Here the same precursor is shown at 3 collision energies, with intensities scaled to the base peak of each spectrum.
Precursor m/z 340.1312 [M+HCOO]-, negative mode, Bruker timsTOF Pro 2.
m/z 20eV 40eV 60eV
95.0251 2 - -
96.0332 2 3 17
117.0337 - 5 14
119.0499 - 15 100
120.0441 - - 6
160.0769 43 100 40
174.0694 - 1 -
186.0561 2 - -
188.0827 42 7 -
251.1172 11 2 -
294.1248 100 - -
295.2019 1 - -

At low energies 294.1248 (C17H16N3O2-) dominates the spectrum; 119.0499 (C8H7O-) does so at high energies.
- Assign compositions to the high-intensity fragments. 294.1248 C17H16N3O2-; 160.0769 C10H10NO-; 119.0499 C8H7O-; 117.0337 C8H5O-
- So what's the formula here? C17H17N3O2
- Give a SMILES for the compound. CC(NC(=O)NCc1cccnc1)c1cc2ccccc2o1
- Name: 3-[1-(1-benzofuran-2-yl)ethyl]-1-[(pyridin-3-yl)methyl]urea
